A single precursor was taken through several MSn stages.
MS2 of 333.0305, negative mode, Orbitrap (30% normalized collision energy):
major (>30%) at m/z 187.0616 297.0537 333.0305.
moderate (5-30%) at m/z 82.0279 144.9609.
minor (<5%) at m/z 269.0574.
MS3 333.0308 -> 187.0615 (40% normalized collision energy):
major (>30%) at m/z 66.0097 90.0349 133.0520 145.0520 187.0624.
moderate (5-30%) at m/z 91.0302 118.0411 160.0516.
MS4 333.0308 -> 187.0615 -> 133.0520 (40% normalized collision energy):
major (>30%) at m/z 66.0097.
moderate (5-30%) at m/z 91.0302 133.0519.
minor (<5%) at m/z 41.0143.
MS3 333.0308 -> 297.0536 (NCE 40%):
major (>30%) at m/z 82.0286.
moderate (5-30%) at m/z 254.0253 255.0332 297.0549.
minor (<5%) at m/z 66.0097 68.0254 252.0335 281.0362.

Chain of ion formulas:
C15H11Cl2N4O- -(C6H4Cl2)-> C9H7N4O- -(C3H2O)-> C6H5N4-
C15H11Cl2N4O- -(ClH)-> C15H10ClN4O-
Adduct: [M-H]-
Formula: C15H12Cl2N4O
Smiles: O=C1CCCC2=C1C(c1ccc(Cl)cc1Cl)n1ncnc1N2
